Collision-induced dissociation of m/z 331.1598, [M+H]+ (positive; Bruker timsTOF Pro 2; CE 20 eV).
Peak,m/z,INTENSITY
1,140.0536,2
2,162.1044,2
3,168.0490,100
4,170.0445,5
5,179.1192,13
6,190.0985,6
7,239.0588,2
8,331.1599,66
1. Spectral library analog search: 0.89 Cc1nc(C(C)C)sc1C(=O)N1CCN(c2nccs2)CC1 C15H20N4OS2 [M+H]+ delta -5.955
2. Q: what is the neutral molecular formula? C17H22N4OS
3. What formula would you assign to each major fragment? 190.0985 C10H12N3O+; 168.0490 C8H10NOS+
4. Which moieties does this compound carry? amide; pyridine; piperazine; thiazole
5. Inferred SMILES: CCCc1nc(C)c(C(=O)N2CCN(c3ccccn3)CC2)s1
